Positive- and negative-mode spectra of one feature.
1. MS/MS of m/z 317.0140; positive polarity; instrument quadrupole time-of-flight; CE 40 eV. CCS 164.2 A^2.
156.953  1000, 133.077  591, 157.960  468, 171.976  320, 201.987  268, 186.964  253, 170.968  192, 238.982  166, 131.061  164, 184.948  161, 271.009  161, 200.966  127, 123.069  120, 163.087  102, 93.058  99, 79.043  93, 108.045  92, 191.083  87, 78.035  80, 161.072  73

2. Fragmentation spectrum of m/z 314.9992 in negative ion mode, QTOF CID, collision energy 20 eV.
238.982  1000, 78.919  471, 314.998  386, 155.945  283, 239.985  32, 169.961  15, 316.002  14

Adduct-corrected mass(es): 316.0067 from 317.0140 as [M+H]+; 316.0065 from 314.9992 as [M-H]-.
FORMULA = C11H13BrN2O4
FRAGMENTS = from the [M+H]+ precursor, 271.009 C10H12BrN2O2+, 238.982 C9H8BrN2O+, 184.948 C6H4BrNO+, 157.960 C5H5BrN+, 156.953 C5H4BrN+
SMILES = COCC(C)(NC(=O)c1ccncc1Br)C(=O)O
